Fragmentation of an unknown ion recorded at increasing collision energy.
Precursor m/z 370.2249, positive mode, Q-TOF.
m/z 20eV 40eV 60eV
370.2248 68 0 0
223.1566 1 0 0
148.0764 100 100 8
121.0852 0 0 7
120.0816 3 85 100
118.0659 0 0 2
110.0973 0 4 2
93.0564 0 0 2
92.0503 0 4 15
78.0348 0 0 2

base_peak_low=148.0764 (C9H10NO+); base_peak_high=120.0816 (C8H10N+)
1. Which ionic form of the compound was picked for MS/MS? [M+H]+
2. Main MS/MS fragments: 148.0764 C9H10NO+; 120.0816 C8H10N+; 92.0503 C6H6N+
3. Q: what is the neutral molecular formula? C20H27N5O2
4. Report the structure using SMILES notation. c1cccnc1CCCC(=O)N1CCC(C2CC2)C1c1n[nH]c(=O)n1CC
